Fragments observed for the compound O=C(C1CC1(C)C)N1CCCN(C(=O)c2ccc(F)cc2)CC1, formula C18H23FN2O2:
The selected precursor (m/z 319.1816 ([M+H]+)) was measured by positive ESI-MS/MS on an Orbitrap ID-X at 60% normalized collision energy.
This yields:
41.038 0.14 C3H5+
43.018 0.07 C2H3O+
55.018 0.06 C3H3O+
67.054 0.03 C5H7+
69.069 0.27 C5H9+
79.054 0.09 C6H7+
97.064 0.49 C6H9O+
113.039 0.04
123.024 1.00 C7H4FO+
180.082 0.06 C10H11FNO+
